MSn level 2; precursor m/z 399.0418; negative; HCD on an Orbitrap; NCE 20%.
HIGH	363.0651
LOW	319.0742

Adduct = [M+Cl]-
Candidate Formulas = C11H14ClF5N4O2 (-0.4 ppm), C19H21ClOS2 (+0.4 ppm), C19H13ClN4O2 (-0.8 ppm), C11H17ClN6O4S (+1.0 ppm), C22H14F2OS (-2.6 ppm); 71 CHNOPSFCl formulas within 5 ppm
Formula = C19H13ClN4O2
Smiles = Clc1cccc(-c2nc3cnccn3c2Nc2cccc(C(=O)O)c2)c1
